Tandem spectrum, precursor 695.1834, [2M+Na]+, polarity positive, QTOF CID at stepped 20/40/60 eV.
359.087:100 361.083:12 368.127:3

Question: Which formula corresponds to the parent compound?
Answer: C16H20N2O2S2
